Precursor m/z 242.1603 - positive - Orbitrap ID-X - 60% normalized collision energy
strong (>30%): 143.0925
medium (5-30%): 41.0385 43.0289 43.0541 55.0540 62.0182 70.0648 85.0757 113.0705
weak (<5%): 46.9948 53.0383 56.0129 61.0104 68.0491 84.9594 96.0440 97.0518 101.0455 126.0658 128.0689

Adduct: [M+H]+
Formula: C10H19N5O2
Smiles: CC(C)c1nn(C(=O)NC(C)(C)C)c(=O)n1N
Name: Amicarbazone
